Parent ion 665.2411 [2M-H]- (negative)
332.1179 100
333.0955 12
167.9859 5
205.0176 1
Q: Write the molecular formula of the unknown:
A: C17H20ClN3O2
Q: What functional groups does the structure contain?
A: amide, phenol, benzene ring, pyrazole, aryl chloride
Q: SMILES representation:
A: Cn1cc(C(=O)Nc2ccc(Cl)cc2O)c(C2CCCCC2)n1
Q: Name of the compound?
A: N-(4-chloro-2-hydroxyphenyl)-3-cyclohexyl-1-methyl-1H-pyrazole-4-carboxamide
Q: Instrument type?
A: Bruker timsTOF Pro 2
Q: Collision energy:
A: stepped 20/40/60 eV
Q: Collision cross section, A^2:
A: 255.7
